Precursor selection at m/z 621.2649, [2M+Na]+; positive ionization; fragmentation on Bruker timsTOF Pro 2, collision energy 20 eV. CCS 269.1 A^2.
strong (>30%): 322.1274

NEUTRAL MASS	299.1382
FORMULA	C15H17N5O2
PRECURSOR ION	C30H34N10NaO4+
RDBE	10
